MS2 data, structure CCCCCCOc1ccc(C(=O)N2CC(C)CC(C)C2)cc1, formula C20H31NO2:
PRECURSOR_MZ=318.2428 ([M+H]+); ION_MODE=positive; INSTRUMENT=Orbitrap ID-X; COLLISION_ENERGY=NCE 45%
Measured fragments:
strong (>30%): 121.0283
medium (5-30%): 318.2428 205.1224 55.0542
weak (<5%): 140.1070 114.1276 97.1011
